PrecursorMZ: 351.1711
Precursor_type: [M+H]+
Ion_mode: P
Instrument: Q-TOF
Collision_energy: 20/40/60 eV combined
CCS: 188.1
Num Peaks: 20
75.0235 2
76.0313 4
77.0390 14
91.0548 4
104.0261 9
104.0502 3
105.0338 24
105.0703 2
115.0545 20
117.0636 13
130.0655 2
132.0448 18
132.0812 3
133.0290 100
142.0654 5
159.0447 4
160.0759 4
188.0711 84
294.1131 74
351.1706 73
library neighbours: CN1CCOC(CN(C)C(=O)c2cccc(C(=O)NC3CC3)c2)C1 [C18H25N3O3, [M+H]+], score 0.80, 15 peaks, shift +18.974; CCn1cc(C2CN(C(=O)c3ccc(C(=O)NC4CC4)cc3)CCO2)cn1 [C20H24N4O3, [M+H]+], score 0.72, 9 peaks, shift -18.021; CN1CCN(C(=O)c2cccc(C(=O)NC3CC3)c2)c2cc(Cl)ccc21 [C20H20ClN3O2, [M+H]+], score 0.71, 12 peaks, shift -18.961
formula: C21H22N2O3
smiles: COc1cccc2c1CN(C(=O)c1cccc(C(=O)NC3CC3)c1)CC2
